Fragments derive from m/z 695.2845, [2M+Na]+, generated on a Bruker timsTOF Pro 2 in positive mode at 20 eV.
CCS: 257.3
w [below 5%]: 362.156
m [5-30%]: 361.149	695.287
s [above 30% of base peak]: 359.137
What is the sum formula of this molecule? C20H20N2O3
